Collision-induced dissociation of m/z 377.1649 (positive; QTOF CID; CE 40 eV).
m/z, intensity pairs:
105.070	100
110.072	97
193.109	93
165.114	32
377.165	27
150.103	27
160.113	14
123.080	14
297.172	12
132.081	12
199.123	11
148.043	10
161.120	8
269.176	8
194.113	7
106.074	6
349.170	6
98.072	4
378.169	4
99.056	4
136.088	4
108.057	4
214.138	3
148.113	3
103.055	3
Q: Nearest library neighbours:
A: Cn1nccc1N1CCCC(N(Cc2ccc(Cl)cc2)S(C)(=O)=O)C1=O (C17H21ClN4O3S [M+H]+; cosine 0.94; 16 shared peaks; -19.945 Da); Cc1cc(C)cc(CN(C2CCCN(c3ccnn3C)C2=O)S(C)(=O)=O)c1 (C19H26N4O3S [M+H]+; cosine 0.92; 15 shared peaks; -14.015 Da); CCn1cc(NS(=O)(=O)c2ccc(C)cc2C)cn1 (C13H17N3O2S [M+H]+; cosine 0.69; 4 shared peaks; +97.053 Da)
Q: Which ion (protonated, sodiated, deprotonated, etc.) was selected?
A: [M+H]+
Q: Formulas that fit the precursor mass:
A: C18H24N4O3S (+1.9 ppm), C15H22F6N2O2 (-2.5 ppm), C19H17FN8 (+4.3 ppm), C17H28O7S (+5.4 ppm), C16H23F3N4OS (+8.4 ppm); 97 CHNOPSFCl formulas within 10 ppm
Q: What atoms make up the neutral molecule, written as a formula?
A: C18H24N4O3S
Q: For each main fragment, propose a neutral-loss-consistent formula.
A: 297.172 C17H21N4O+; 193.109 C9H13N4O+; 165.114 C8H13N4+; 160.113 C11H14N+; 150.103 C8H12N3+; 132.081 C9H10N+; 110.072 C5H8N3+; 105.070 C8H9+
Q: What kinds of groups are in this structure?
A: lactam, sulfonamide, benzene ring, pyrazole
Q: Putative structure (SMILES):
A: Cc1ccccc1CN(C1CCCN(c2ccnn2C)C1=O)S(C)(=O)=O
